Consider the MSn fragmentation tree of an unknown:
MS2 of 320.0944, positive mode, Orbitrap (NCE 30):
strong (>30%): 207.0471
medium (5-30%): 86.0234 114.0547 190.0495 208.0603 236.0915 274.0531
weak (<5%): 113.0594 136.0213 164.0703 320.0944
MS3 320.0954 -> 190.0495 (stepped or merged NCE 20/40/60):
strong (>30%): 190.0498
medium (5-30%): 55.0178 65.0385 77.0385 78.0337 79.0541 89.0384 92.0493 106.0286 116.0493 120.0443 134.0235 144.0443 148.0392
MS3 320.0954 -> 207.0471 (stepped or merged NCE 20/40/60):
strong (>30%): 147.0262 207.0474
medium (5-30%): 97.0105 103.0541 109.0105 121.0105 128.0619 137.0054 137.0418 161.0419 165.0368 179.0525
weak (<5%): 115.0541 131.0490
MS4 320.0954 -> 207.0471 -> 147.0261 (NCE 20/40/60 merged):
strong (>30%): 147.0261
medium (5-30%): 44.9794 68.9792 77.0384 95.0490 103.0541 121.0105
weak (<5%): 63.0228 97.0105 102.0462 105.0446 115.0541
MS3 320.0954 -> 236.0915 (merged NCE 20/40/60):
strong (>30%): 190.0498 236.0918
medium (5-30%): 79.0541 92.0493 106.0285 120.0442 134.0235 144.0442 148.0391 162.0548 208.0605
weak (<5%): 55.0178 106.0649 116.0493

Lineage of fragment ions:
C16H18NO4S+ -(C6H10OS)-> C10H8NO3+
C16H18NO4S+ -(C5H7NO2)-> C11H11O2S+ -(C2H4O2)-> C9H7S+
C16H18NO4S+ -(C4H4S)-> C12H14NO4+
{"adduct": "[M+H]+", "formula": "C16H17NO4S", "smiles": "CCOC(=O)C1=C(N)OC2=C(C(=O)CCC2)C1c1cccs1"}
